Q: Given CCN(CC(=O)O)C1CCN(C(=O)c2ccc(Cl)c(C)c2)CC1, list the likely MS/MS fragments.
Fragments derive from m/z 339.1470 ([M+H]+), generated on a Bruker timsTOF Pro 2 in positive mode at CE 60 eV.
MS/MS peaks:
153.0119:702 125.0161:999 99.0009:67 89.0397:114
